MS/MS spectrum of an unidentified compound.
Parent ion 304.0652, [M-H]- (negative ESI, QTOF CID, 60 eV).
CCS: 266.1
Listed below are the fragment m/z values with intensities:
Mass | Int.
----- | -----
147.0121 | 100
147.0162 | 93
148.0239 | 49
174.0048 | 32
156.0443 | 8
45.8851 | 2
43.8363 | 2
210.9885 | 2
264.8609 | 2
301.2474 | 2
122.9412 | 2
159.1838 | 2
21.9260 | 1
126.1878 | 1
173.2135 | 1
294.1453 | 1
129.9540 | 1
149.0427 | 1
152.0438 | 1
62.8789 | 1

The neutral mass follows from [M-H]- as 304.0652 + 1.0073 = 305.0725 Da.
53 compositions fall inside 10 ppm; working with C15H15NO4S (+1.0 ppm; RDBE 9).
The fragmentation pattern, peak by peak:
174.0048 C9H4NOS-, loss of C6H10O3
148.0239 C8H6NS-, loss of C7H8O4
147.0162 C8H5NS-, loss of C7H9O4
Candidate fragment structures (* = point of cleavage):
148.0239 *Nc1ccc2sc(*)cc2c1
147.0162 *Nc1ccc2sc(*)cc2c1
All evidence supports C15H15NO4S with the connectivity O=C(COCC1CC1)Nc1ccc2sc(C(=O)O)cc2c1.
